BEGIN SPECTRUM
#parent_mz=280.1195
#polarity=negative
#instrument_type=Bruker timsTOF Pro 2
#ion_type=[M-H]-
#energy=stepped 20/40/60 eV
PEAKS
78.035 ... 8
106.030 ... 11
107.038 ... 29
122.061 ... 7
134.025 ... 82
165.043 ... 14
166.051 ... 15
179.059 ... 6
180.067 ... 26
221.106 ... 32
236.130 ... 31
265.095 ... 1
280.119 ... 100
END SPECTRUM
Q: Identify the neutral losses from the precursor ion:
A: CO2 (carbon dioxide) to 236.130
Q: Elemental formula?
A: C14H19NO5
Q: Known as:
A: 2-[2-(tert-butoxy)acetamido]-5-methoxybenzoic acid
Q: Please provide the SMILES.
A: COc1ccc(NC(=O)COC(C)(C)C)c(C(=O)O)c1
